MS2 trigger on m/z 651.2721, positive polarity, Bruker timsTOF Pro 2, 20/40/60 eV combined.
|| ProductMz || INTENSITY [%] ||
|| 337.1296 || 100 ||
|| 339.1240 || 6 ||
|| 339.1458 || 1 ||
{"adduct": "[2M+Na]+", "formula": "C13H22N4O3S"}
